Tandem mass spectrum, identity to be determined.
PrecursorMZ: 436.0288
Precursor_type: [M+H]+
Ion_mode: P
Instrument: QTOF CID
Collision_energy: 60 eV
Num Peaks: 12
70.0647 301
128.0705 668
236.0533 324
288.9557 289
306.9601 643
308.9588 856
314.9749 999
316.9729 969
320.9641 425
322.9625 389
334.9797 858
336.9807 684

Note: [M+H]+ assumed; M = 436.0288 - 1.0073 = 435.0215 Da.
The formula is C16H14BrF4N3O2 (+2.2 ppm, RDBE 9).
Product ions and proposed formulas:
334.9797 C12H8BrF4N2+, loss of C4H7NO2
320.9641 C11H6BrF4N2+, loss of C5H9NO2
288.9557 C10H5BrF3N2+, loss of C6H10FNO2
128.0705 C6H10NO2+, loss of C10H5BrF4N2
70.0647 C4H8N+, loss of C12H7BrF4N2O2
The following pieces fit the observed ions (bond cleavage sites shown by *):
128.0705 *CCN(CC*)C(=O)CO
The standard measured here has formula C16H14BrF4N3O2 and structure O=C(CO)N1CCN(c2cc(C(F)(F)F)nc3c(F)cc(Br)cc23)CC1.
